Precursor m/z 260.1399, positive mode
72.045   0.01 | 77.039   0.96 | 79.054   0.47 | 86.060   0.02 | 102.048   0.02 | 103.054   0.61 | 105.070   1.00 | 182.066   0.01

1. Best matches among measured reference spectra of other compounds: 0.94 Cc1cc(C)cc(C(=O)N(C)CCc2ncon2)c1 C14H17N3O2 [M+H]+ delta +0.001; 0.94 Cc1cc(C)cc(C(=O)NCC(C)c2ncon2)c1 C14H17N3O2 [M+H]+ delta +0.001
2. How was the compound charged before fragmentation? [M+H]+
3. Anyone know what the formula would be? C14H17N3O2
4. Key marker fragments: 77.039 = phenyl
5. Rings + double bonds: 8
6. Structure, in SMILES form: c1ccccc1C(C)NC(=O)Nc1c(C)noc1C
7. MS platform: Bruker timsTOF Pro 2
8. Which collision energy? 60 eV
9. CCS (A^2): 159.2
